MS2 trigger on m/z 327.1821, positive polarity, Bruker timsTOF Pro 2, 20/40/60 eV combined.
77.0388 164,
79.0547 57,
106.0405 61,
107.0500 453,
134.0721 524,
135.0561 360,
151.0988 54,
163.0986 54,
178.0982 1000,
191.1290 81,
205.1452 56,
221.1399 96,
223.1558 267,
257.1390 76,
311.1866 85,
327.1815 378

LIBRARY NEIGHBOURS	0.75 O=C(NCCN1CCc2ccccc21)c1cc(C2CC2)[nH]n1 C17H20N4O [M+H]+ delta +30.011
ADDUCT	[M+H]+
CANDIDATE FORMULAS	C11H22N10S (-0.4 ppm), C18H22N4O2 (+1.7 ppm), C14H28ClFN2O3 (-7.4 ppm), C11H27FN6S2 (+7.8 ppm); 34 CHNOPSFCl formulas within 10 ppm
FORMULA	C18H22N4O2
FRAGMENTS	178.0982 C9H12N3O+; 135.0561 C7H7N2O+; 134.0721 C7H8N3+; 107.0500 C7H7O+; 77.0388 C6H5+
RDBE	10
SMILES	COc1ccccc1C1CN(C(=O)c2n[nH]c3c2CCC3)CCN1
